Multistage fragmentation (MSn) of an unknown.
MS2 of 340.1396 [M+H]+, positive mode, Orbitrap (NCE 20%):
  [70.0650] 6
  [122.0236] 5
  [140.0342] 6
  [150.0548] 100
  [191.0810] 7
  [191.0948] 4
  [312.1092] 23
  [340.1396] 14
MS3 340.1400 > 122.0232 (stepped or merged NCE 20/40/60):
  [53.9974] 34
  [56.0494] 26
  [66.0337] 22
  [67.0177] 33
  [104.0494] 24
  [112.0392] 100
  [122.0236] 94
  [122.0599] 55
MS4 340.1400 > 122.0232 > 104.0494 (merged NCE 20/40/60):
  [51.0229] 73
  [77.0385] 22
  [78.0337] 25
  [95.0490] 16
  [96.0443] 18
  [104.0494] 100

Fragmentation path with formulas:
C17H18N5O3+ -(C11H14N4O)-> C6H4NO2+
Question: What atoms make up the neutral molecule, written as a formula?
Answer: C17H17N5O3
Question: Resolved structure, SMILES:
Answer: C(C)Oc1ncccc1C(=O)N1CCC(Oc2nccnc2C#N)C1
